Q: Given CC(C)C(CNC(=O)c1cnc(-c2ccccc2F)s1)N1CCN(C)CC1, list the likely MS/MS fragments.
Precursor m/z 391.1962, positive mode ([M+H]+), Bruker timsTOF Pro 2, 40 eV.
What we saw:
        Mass    Rel. Int.          Ion
    206.0079          100   C10H5FNOS+
    223.0346           20  C10H8FN2OS+
    178.0128           17     C9H5FNS+
    101.1078            4     C5H13N2+
    291.0974            4 C15H16FN2OS+
    180.0286            3     C9H7FNS+
CCS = 198.2
